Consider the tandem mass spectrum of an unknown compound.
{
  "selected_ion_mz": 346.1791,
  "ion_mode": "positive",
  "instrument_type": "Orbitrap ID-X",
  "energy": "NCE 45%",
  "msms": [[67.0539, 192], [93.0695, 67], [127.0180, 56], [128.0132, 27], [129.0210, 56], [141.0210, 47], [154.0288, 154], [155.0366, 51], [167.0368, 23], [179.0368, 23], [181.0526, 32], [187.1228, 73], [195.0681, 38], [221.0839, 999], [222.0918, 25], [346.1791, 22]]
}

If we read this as [M+H]+, the neutral should be 346.1791 - 1.0073 = 345.1718 Da.
Even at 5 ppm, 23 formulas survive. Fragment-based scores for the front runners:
C18H24ClN5 -0.6 ppm, 100%
C16H20FN7O +1.4 ppm, 100%
C13H21F2N7O2 -1.9 ppm, 87%
C23H23NO2 -3.1 ppm, 96%
C14H25FN5O2P -3.4 ppm, 99%
Candidate C18H24ClN5 preferred (-0.6 ppm, RDBE 9); candidates such as C16H20FN7O achieve the same coverage only with more heteroatom kinds.
Fragment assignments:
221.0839 C12H14ClN2+, loss of C6H11N3
187.1228 C12H15N2+, loss of C6H10ClN3
155.0366 C7H8ClN2+, loss of C11H17N3
154.0288 C7H7ClN2+, loss of C11H18N3
129.0210 C5H6ClN2+, loss of C13H19N3
93.0695 C7H9+, loss of C11H16ClN5
67.0539 C5H7+, loss of C13H18ClN5
Substructure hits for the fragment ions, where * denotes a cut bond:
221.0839 *C1CC2CCC(C1)N2c1ccncc1Cl
187.1228 *c1cnccc1N1C2CCC1CC(*)C2
129.0210 *N(*)c1ccncc1Cl
Solution: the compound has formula C18H24ClN5 and SMILES CC(C)(C)c1cn(C2CC3CCC(C2)N3c2ccncc2Cl)nn1.
